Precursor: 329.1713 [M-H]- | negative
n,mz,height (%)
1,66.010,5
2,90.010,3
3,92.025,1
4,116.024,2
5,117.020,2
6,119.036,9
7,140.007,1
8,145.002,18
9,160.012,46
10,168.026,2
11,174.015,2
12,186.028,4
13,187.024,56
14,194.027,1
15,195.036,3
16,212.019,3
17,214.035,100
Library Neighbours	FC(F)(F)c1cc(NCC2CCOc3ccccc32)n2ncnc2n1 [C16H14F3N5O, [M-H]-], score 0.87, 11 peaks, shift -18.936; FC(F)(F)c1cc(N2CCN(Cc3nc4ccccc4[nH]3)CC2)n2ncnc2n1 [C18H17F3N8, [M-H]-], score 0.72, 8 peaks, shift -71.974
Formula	C14H21F3N6
Smiles	CC(C)N(CCNc1cc(C(F)(F)F)nc2ncnn12)C(C)C
Instrument	Bruker timsTOF Pro 2
Collision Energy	60 eV
Ccs	178.3
